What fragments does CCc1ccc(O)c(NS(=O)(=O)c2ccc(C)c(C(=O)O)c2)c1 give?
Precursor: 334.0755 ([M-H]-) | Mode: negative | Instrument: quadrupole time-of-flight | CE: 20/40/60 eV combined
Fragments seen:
(91.055,2.6)[C7H7-]  (109.012,2.6)[C6H5S-]  (135.045,16.6)[C8H7O2-]  (155.017,34.6)[C7H7O2S-]  (199.008,100.0)[C8H7O4S-]  (334.075,23.1)[C16H16NO5S-]
Ion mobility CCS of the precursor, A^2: 166.6
